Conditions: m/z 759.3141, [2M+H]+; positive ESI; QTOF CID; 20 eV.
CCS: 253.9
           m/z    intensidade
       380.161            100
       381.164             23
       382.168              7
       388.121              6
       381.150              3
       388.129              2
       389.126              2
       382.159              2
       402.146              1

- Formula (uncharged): C21H21N3O4
- Annotate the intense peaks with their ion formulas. 380.161 C21H22N3O4+
